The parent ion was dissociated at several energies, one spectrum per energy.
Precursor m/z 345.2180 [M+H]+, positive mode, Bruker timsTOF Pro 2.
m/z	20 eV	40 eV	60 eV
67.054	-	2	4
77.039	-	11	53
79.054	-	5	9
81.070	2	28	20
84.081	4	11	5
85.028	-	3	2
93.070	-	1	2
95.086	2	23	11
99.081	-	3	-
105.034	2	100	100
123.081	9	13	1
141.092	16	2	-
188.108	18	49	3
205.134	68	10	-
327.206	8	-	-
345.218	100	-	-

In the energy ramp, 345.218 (C20H29N2O3+) starts as the base peak and 105.034 (C7H5O+) ends as it.
{"formula": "C20H28N2O3", "smiles": "CC1CCC(CCC(=O)NC2CCCN(C(=O)c3ccccc3)C2)O1"}
